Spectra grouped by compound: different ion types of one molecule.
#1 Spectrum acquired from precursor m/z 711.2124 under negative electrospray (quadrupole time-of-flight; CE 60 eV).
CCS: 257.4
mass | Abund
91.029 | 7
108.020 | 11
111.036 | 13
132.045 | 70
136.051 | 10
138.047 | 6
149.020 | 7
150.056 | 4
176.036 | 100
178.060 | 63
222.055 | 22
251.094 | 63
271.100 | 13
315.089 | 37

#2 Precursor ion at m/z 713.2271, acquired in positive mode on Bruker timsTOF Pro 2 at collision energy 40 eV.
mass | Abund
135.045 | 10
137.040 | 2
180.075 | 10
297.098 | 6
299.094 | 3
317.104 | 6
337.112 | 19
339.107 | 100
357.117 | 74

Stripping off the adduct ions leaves 356.1098 from 711.2124 as [2M-H]-; 356.1099 from 713.2271 as [2M+H]+.
1. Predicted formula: C15H15F3N4O3
2. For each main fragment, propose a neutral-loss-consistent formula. from the [2M-H]- precursor, 178.060 C6H7F3N3-; 176.036 C9H6NO3-; 136.051 C6H6N3O-; 132.045 C8H6NO-; 91.029 C5H3N2-
3. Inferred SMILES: CCn1ncc(NC(=O)NCc2cccc(C(=O)O)c2)c1C(F)(F)F
